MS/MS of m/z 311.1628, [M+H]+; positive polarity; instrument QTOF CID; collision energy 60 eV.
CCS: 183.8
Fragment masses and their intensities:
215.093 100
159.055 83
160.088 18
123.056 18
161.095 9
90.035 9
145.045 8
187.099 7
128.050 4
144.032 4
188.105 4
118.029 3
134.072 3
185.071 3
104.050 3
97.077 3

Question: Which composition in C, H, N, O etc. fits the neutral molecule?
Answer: C16H18N6O
Question: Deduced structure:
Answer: Cc1cc(C(=O)Nc2cccc(-c3nnc(C)n3C)c2)n(C)n1
Question: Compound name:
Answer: N-[3-(4,5-dimethyl-4H-1,2,4-triazol-3-yl)phenyl]-1,3-dimethyl-1H-pyrazole-5-carboxamide
